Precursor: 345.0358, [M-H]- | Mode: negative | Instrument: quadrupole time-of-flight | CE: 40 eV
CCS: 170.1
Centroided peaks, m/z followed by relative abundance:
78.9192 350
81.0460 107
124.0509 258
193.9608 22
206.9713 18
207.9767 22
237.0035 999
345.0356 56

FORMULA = C15H15BrN4O
SMILES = Cc1[nH]ncc1C(=O)NCCc1c[nH]c2ccc(Br)cc12
NAME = N-[2-(5-bromo-1H-indol-3-yl)ethyl]-5-methyl-1H-pyrazole-4-carboxamide
